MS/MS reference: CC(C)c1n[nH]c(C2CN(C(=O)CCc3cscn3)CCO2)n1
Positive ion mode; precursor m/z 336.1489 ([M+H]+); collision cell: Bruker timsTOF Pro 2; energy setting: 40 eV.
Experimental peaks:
85.011 2
98.006 11 C4H4NS+
112.022 66 C5H6NS+
114.019 2
126.104 4 C6H12N3+
140.017 100 C6H6NOS+
142.014 6
197.140 3 C9H17N4O+
Collision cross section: 170.3
